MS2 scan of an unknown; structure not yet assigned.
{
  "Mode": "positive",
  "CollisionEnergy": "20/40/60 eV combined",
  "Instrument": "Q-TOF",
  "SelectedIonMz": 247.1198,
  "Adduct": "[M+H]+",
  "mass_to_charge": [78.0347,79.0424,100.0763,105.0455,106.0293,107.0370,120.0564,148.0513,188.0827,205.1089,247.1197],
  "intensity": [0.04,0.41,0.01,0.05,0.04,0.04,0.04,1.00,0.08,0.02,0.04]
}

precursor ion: C12H15N4O2+
formula: C12H14N4O2
smiles: CC(=O)NC(C)(C)c1noc(-c2ccncc2)n1
name: N-{2-[5-(pyridin-4-yl)-1,2,4-oxadiazol-3-yl]propan-2-yl}acetamide
